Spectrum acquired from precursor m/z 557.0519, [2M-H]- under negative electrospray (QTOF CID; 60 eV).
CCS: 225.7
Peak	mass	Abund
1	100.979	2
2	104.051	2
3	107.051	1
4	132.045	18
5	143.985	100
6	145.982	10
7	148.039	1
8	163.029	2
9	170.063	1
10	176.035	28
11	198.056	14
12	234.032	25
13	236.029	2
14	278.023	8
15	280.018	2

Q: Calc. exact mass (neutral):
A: 279.0298
Q: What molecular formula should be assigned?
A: C13H10ClNO4
Q: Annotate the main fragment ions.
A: 234.032 C12H9ClNO2-, 176.035 C9H6NO3-, 143.985 C5H3ClNO2-
Q: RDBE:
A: 9
Q: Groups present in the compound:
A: carboxylic acid, amide, benzene ring, furan, aryl chloride
Q: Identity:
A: 3-{[(5-chlorofuran-2-yl)formamido]methyl}benzoic acid
Q: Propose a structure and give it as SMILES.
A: O=C(O)c1cccc(CNC(=O)c2ccc(Cl)o2)c1
